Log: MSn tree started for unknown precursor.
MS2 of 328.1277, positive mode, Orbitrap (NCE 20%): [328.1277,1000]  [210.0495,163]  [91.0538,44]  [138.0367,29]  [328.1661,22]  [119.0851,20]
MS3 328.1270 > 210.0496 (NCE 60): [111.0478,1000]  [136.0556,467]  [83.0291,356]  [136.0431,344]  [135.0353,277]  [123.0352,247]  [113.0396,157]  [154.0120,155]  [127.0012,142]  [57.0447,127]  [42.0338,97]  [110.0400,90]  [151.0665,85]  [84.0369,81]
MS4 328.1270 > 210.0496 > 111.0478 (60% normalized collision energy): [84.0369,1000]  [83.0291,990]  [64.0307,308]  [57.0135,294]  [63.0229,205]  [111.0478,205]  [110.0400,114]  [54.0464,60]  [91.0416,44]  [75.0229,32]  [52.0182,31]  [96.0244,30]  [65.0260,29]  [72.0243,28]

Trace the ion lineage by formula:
C18H19FN3S+ -(C9H10)-> C9H9FN3S+
State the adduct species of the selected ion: [M+H]+. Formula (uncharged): C18H18FN3S. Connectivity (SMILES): Cc1nnc(SCCCc2ccccc2)n1-c1ccc(F)cc1.
